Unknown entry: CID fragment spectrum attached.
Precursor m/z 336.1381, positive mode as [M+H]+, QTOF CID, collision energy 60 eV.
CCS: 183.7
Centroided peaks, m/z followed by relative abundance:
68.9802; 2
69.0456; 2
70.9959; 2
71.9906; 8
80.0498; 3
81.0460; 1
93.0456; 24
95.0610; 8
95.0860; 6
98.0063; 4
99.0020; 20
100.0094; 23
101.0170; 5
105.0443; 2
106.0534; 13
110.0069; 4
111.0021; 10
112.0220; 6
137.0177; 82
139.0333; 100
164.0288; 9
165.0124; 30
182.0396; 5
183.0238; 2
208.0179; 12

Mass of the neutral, [M+H]+ basis: 336.1381 - 1.0073 = 335.1308 Da
Of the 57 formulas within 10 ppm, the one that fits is C16H21N3O3S (+1.4 ppm, RDBE 8).
Fragment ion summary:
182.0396 C7H8N3OS+, loss of C9H14O2
165.0124 C7H5N2OS+, loss of C9H17NO2
164.0288 C7H6N3S+, loss of C9H16O3
139.0333 C6H7N2S+, loss of C10H15NO3
137.0177 C6H5N2S+, loss of C10H17NO3
95.0860 C7H11+, loss of C9H11N3O3S
80.0498 C5H6N+, loss of C11H16N2O3S
Likely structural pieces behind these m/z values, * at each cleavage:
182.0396 *NC(=O)c1sc2nccn2c1C
165.0124 *C(=O)c1sc2nccn2c1C
139.0333 *c1sc2nccn2c1C
137.0177 *c1sc2nccn2c1C
The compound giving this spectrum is methyl 2-{3-methylimidazo[2,1-b][1,3]thiazole-2-amido}cycloheptane-1-carboxylate, C16H21N3O3S, SMILES COC(=O)C1CCCCCC1NC(=O)c1sc2nccn2c1C.
